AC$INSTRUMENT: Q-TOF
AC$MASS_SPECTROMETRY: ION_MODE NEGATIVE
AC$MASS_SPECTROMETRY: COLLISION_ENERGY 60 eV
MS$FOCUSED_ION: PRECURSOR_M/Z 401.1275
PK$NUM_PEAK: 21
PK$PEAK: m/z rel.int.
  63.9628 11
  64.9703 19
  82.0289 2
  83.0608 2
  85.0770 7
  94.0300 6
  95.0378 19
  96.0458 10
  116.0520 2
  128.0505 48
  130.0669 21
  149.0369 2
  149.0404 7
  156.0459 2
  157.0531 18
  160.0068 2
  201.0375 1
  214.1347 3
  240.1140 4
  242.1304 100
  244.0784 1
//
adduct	[M-H]-
formula	C19H22N4O4S
smiles	Cc1noc(C)c1S(=O)(=O)N1CCN(C(=O)Cc2c[nH]c3ccccc23)CC1
